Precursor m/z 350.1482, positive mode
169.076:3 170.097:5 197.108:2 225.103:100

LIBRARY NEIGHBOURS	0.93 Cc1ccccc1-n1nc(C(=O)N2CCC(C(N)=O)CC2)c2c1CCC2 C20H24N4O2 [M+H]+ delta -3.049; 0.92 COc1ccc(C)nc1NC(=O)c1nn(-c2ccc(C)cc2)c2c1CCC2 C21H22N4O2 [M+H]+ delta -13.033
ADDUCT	[M+H]+
FORMULA	C18H18F3N3O
PRECURSOR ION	C18H19F3N3O+
FRAGMENTS	225.103 C14H13N2O+; 169.076 C11H9N2+
SMILES	Cc1ccccc1-n1nc(C(=O)N2CCC2C(F)(F)F)c2c1CCC2
INSTRUMENT	Bruker timsTOF Pro 2
COLLISION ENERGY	40 eV
CCS	177.4
